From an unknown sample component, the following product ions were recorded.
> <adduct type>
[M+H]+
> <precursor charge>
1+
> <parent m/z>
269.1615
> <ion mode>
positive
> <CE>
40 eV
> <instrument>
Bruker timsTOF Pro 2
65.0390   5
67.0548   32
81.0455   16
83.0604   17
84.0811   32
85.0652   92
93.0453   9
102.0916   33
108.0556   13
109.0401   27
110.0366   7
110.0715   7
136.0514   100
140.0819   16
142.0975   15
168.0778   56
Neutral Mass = 268.1535
Precursor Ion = C12H21N4O3+
Fragments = 168.0778 C7H10N3O2+, 136.0514 C6H6N3O+, 102.0916 C5H12NO+, 85.0652 C5H9O+, 67.0548 C5H7+
Formula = C12H20N4O3
Name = 3-[1-(2-methoxyethyl)-1H-pyrazol-4-yl]-1-[(oxolan-2-yl)methyl]urea
Smiles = N(CC1CCCO1)C(=O)Nc1cnn(CCOC)c1
